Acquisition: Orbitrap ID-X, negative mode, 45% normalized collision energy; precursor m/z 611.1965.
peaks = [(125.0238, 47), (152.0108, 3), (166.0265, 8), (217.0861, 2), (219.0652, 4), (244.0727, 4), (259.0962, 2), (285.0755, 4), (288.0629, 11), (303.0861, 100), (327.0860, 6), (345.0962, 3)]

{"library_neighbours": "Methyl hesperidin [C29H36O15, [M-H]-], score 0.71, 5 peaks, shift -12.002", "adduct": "[M-H]-", "candidate_formulas": "C33H38ClFN2O2S2 (-1.6 ppm), C28H36O15 (-2.7 ppm), C24H32F4N4O10 (-2.7 ppm), C28H39Cl2F4N2O2P (-4.0 ppm); 425 CHNOPSFCl formulas within 5 ppm", "formula": "C28H36O15", "class": "Flavonoids / Flavonoid glycosides", "np_class": "Shikimates and Phenylpropanoids / Flavonoids", "smiles": "COc1ccc(CCC(=O)c2c(O)cc(OC3OC(CO)C(O)C(O)C3OC3OC(C)C(O)C(O)C3O)cc2O)cc1O", "name": "neohesperidin dihydrochalcone", "reported_from": "Vicia faba, Citrus reticulata and others"}
